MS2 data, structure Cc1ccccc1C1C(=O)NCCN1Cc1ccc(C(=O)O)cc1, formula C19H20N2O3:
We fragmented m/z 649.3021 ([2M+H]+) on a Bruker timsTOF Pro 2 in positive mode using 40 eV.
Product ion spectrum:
121.101 <7>
135.047 <9>
190.110 <9>
297.161 <100>
325.154 <71>
